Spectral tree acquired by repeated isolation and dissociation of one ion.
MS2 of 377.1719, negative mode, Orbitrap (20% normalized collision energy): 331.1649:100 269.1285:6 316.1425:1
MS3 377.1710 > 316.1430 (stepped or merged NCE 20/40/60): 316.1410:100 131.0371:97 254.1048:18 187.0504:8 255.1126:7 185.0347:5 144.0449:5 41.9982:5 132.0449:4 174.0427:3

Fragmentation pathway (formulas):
C19H25N2O6- -(C2H5O2)-> C17H20N2O4-
Adduct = [M+HCOO]-
Formula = C18H24N2O4
Smiles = COc1ccc2cc(C(=O)NCC3(OCCO)CCCC3)[nH]c2c1
